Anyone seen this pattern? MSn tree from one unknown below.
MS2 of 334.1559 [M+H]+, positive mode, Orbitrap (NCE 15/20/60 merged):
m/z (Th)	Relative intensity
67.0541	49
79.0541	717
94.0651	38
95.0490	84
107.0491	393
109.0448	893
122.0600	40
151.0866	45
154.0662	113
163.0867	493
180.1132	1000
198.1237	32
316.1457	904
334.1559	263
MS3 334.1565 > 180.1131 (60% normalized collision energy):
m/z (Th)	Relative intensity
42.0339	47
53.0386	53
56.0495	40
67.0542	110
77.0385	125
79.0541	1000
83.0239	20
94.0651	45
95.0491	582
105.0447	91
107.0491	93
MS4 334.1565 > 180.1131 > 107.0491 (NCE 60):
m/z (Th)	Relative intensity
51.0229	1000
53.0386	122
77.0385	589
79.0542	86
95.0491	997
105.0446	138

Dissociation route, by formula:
C17H21FN3O3+ -(C8H7FO2)-> C9H14N3O+
formula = C17H20FN3O3
smiles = Cc1noc(C2CC(O)C(CNC(=O)Cc3ccc(F)cc3)C2)n1
